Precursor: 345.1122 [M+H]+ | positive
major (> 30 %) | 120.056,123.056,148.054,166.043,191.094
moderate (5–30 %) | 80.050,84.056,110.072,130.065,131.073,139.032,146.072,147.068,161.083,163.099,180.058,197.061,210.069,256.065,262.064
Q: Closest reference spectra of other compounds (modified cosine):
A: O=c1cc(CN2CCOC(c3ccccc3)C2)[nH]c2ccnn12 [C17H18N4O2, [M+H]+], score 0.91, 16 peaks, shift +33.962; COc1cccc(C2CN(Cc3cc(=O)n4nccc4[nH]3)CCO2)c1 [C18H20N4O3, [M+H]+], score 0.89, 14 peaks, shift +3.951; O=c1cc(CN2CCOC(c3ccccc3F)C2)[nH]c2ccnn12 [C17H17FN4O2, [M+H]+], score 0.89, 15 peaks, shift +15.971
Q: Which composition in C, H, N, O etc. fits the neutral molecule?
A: C17H17ClN4O2
Q: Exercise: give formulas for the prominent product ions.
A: 210.069 C11H13ClNO+, 191.094 C9H11N4O+, 166.043 C9H9ClN+, 163.099 C8H11N4+, 139.032 C8H8Cl+, 131.073 C9H9N+, 130.065 C9H8N+, 120.056 C6H6N3+
Q: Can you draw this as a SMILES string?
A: O=c1cc(CN2CCOC(c3ccc(Cl)cc3)C2)[nH]c2ccnn12
Q: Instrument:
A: Bruker timsTOF Pro 2
Q: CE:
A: 40 eV
Q: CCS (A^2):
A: 184.8
